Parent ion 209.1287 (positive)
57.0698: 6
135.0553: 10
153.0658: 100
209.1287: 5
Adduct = [M+H]+
Neutral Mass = 208.1212
Candidate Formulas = C11H16N2O2 (+1.2 ppm), C8H17FN2O3 (-4.3 ppm)
Formula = C11H16N2O2
Fragments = 153.0658 C7H9N2O2+, 135.0553 C7H7N2O+, 57.0698 C4H9+
Smiles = CC(C)(C)n1nc(C(=O)O)cc1C1CC1
Instrument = Orbitrap ID-X
Collision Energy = NCE 15
